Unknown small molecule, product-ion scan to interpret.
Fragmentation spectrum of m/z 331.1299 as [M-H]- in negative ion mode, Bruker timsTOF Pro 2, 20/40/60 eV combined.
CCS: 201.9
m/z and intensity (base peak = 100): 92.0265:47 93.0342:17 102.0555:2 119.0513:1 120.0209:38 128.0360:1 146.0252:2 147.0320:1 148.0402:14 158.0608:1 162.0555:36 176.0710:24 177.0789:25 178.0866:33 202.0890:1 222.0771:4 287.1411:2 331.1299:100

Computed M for [M-H]-: 331.1299 + 1.0073 = 332.1372
61 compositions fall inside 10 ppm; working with C17H20N2O5 (-0.1 ppm; RDBE 9).
Here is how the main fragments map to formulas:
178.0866 C10H12NO2-, loss of C7H7NO3
176.0710 C10H10NO2-, loss of C7H9NO3
162.0555 C9H8NO2-, loss of C8H11NO3
148.0402 C8H6NO2-, loss of C9H13NO3
120.0209 C7H4O2-, loss of C10H15N2O3
93.0342 C6H5O-, loss of C11H14N2O4
92.0265 C6H4O-, loss of C11H15N2O4
We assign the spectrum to 2-({4-[(3,5-dimethyl-1,2-oxazol-4-yl)methoxy]phenyl}formamido)butanoic acid, formula C17H20N2O5, SMILES CCC(NC(=O)c1ccc(OCc2c(C)noc2C)cc1)C(=O)O.
